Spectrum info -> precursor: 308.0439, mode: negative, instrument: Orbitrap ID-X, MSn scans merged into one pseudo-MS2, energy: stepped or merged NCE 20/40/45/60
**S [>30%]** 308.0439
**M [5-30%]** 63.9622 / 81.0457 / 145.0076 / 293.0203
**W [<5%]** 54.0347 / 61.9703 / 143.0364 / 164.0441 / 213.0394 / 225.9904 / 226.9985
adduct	[M-H]-
neutral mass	309.0507
candidate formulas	C17H6F3N3 (-0.7 ppm), C9H16ClF3NO3P (+1.1 ppm), C9H10F3N5O2S (+1.4 ppm), C8H12ClF4N3O3 (+2.7 ppm); 30 CHNOPSFCl formulas within 5 ppm
formula	C9H10F3N5O2S
precursor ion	C9H9F3N5O2S-
smiles	Cn1cc(S(=O)(=O)Nc2cn(C)nc2C(F)(F)F)cn1
name	1-methyl-N-[1-methyl-3-(trifluoromethyl)-1H-pyrazol-4-yl]-1H-pyrazole-4-sulfonamide
